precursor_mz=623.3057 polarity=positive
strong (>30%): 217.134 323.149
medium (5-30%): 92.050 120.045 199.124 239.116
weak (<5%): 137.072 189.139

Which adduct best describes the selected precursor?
[2M+Na]+
Uncharged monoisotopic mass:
300.1586
What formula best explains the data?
C16H20N4O2
Which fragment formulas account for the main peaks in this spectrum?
239.116 C13H16N2NaO+; 217.134 C13H17N2O+; 199.124 C13H15N2+; 189.139 C12H17N2+; 137.072 C7H9N2O+; 120.045 C7H6NO+; 92.050 C6H6N+
Enter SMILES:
Cc1cccc(C(=O)NC2(c3noc(C)n3)CCCCC2)n1
Instrument:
Bruker timsTOF Pro 2
CE:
60 eV
Collision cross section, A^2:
253.6
